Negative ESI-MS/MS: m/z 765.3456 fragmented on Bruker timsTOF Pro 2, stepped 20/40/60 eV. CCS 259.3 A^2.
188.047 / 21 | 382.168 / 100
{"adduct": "[2M-H]-", "neutral_mass": "383.1758", "formula": "C20H22FN5O2", "fragments": "188.047 C9H6N3O2-", "smiles": "Cc1[nH]c2ccnn2c(=O)c1CC(=O)N1CCN(c2ccccc2F)CC1C", "name": "6-{2-[4-(2-fluorophenyl)-2-methylpiperazin-1-yl]-2-oxoethyl}-5-methyl-4H,7H-pyrazolo[1,5-a]pyrimidin-7-one"}
